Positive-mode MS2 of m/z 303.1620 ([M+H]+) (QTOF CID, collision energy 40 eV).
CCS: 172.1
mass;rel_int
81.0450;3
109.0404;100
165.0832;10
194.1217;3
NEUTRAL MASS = 302.1543
CANDIDATE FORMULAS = C8H21ClF2N8 (+0.5 ppm), C16H19FN4O (+1.4 ppm), C9H16F2N10 (+6.5 ppm); 25 CHNOPSFCl formulas within 10 ppm
FORMULA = C16H19FN4O
PRECURSOR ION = C16H20FN4O+
GROUPS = amide; aniline nitrogen; benzene ring; imidazole; aryl fluoride
SMILES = CCCN1CCN(C(=O)c2cn(C)cn2)c2ccc(F)cc21
